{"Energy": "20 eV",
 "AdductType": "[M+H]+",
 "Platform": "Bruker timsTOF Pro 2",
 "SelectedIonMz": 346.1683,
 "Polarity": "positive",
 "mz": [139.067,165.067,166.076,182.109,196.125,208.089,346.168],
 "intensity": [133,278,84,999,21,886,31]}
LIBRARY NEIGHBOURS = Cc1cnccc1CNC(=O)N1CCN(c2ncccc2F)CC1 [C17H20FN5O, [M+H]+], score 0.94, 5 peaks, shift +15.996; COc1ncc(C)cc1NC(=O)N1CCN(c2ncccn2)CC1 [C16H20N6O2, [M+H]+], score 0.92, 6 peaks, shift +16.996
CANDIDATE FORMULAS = C19H24ClN3O (+0.7 ppm), C17H20FN5O2 (+2.7 ppm), C12H20F5N5O (+6.4 ppm), C15H28N3O2PS (-8.6 ppm); 49 CHNOPSFCl formulas within 10 ppm
FORMULA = C17H20FN5O2
PRECURSOR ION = C17H21FN5O2+
FRAGMENTS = 208.089 C10H11FN3O+, 182.109 C9H13FN3+, 166.076 C8H9FN3+, 165.067 C8H9N2O2+, 139.067 C7H8FN2+
SMILES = COc1ncc(C)cc1NC(=O)N1CCN(c2ncccc2F)CC1
